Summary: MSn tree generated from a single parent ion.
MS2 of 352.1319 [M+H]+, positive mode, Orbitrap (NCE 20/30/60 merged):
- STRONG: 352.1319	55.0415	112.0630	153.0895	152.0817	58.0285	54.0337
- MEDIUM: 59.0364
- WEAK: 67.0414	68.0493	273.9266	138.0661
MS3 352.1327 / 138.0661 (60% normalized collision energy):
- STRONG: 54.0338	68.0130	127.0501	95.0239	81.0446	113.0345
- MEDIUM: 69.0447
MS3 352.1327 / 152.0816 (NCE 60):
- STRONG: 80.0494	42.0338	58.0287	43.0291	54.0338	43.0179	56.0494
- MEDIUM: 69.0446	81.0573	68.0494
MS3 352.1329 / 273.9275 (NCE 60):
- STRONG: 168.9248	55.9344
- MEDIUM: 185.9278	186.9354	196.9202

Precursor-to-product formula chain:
C16H22N3O4S+, minus C10H14O3S gives C6H8N3O+
C16H22N3O4S+, minus C9H12O3S gives C7H10N3O+
Elemental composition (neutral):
C16H21N3O4S
Canonical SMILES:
n1c(C)c2c(n1C)OCCN2S(=O)(=O)c1ccc(OCC)c(C)c1
